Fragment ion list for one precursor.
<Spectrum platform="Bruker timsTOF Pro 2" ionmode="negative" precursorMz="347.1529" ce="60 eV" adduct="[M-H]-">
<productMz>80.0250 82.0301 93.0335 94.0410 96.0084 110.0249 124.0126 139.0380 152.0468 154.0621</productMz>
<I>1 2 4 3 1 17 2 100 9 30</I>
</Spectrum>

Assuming [M-H]-, subtracting the adduct gives 347.1529 + 1.0073 = 348.1602 Da for the neutral.
Formula: C17H21FN4O3, +1.2 ppm, RDBE 9 (one of 59 candidates at 10 ppm).
Going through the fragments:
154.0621 C6H8N3O2-, loss of C11H12FNO
152.0468 C6H6N3O2-, loss of C11H14FNO
110.0249 C5H4NO2-, loss of C12H16FN3O
Q: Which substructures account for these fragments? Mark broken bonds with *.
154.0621 *Nc1cc(C(=O)OC)nn1C
152.0468 *Nc1cc(C(=O)OC)nn1C
With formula C17H21FN4O3, the structure that explains the spectrum is COC(=O)c1cc(NC(=O)NCC(C)(C)c2ccccc2F)n(C)n1.
